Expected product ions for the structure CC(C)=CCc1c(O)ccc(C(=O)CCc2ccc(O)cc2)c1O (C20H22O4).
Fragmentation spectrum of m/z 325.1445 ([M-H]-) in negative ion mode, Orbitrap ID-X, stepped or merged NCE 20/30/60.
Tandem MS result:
m/z (Th)	INTENSITY	Ion
93.0343	3	C6H5O-
122.0370	3	C7H6O2-
135.0449	2	C8H7O2-
136.0527	8	C8H8O2-
163.0398	7	C9H7O3-
164.0476	19	C9H8O3-
175.0396	12	C10H7O3-
177.0917	3	C11H13O2-
219.1017	100	C13H15O3-
325.1423	35	C20H21O4-
